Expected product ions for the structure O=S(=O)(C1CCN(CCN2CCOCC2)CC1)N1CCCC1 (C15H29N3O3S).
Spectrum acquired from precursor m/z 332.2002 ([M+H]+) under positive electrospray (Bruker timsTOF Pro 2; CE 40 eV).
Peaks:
'70.0657','3' '81.0706','2' '84.0815','3' '96.0813','4' '110.0970','23' '112.1124','6' '114.0919','100' '245.1324','67'
